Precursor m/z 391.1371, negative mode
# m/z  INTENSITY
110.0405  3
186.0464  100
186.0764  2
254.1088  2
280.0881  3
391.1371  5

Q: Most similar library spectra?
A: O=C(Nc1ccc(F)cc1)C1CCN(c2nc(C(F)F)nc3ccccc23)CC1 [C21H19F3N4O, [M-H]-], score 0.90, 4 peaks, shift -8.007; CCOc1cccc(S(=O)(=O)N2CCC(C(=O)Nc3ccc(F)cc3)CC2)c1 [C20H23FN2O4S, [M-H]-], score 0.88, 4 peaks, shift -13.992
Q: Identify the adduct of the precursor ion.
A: [M-H]-
Q: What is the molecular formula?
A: C22H18F2N4O
Q: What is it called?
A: 1-(3-cyano-6-fluoroquinolin-4-yl)-N-(4-fluorophenyl)piperidine-4-carboxamide
Q: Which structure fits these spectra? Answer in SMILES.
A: c1cc2ncc(C#N)c(N3CCC(C(=O)Nc4ccc(F)cc4)CC3)c2cc1F
Q: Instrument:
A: Orbitrap ID-X
Q: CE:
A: NCE 30%
